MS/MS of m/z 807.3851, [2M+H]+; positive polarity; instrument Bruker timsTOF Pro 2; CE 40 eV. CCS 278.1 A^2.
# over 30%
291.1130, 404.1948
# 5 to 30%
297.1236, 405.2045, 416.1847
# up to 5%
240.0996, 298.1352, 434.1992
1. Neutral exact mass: 403.1896
2. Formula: C24H25N3O3
3. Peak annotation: 297.1236 C17H17N2O3+; 291.1130 C18H15N2O2+
4. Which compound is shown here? 4-benzyl-N-(cyclopropylmethyl)-N-methyl-1,5-dioxo-1H,2H,3H,3aH,4H,5H-pyrrolo[1,2-a]quinazoline-3a-carboxamide
5. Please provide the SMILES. CN(CC1CC1)C(=O)C12CCC(=O)N1c1ccccc1C(=O)N2Cc1ccccc1
